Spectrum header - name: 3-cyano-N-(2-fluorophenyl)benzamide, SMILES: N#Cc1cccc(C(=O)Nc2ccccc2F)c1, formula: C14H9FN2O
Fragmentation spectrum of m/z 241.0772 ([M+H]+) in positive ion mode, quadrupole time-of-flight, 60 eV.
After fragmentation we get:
102.034 100 C7H4N+
75.023 31 C6H3+
76.018 12
74.015 9 C6H2+
130.040 7
130.029 3 C8H4NO+
Ion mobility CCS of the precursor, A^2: 155.5
